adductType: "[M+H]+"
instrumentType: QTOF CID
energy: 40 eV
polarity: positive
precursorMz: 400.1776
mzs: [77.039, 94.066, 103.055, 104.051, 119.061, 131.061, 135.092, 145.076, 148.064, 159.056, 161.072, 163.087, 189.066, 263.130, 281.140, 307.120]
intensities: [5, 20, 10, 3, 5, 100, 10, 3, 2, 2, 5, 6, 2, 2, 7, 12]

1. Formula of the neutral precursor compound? C23H21N5O2
2. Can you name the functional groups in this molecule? amide, urea, benzene ring, pyrazole
3. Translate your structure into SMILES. Cc1ccc(NC(=O)Nc2ccccc2)cc1NC(=O)Cn1cc2ccccc2n1
